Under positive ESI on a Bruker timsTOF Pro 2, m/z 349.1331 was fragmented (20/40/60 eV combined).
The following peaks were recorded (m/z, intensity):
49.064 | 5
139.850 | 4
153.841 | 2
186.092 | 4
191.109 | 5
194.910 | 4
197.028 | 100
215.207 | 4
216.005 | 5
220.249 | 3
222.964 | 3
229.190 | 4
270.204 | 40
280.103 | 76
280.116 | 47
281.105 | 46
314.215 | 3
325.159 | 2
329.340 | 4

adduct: [M+H]+
neutral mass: 348.1256
fragments: 197.028 C9H9O3S+
formula: C16H20N4O3S
rdbe: 9
smiles: O=S(=O)(c1ccc2c(c1)CCCO2)N1CCCC(n2ccnn2)C1
name: 1-(3,4-dihydro-2H-1-benzopyran-6-sulfonyl)-3-(1H-1,2,3-triazol-1-yl)piperidine
